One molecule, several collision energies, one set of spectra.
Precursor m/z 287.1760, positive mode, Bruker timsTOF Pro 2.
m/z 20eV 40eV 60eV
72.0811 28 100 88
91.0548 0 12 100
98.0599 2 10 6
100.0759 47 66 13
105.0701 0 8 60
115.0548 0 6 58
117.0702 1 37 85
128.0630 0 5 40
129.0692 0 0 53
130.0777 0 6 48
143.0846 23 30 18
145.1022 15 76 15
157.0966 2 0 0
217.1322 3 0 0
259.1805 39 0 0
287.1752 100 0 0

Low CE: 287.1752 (C17H23N2O2+) most intense. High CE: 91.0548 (C7H7+) most intense.
Adduct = [M+H-NH3]+
Formula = C17H25N3O2
Smiles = CC(C)(CNC(=O)NCC1(C)Cc2ccccc2C1)C(N)=O
